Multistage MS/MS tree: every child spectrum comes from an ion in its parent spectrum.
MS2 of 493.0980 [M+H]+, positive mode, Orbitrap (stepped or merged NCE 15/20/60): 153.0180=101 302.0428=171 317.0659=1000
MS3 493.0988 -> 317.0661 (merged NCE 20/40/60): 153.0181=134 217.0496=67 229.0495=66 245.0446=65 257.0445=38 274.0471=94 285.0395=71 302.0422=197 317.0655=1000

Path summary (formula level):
C22H21O13+ -(C6H8O6)-> C16H13O7+
FORMULA: C22H20O13
CLASS: Phenylpropanoids and polyketides > Flavonoids > Flavonoid glycosides
NAME: Isorhamnetin 3-glucuronide
SMILES: COc1cc(-c2oc3cc(O)cc(O)c3c(=O)c2OC2OC(C(=O)O)C(O)C(O)C2O)ccc1O
